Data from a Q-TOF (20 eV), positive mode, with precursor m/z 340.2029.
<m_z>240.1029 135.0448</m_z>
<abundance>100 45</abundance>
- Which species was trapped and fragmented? [M+H]+
- Formulas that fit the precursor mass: C11H27FN7O2P (+2.5 ppm), C20H25N3O2 (+2.8 ppm), C25H25N (-9.1 ppm); 29 CHNOPSFCl formulas within 10 ppm
- Provide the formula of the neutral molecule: C20H25N3O2
- Formula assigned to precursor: C20H26N3O2+
- Double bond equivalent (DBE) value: 10
- What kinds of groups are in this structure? amide, methoxy, tertiary amine, benzene ring, piperazine
- Enter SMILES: COc1ccccc1C(=O)Nc1ccc(CN2CCN(C)CC2)cc1
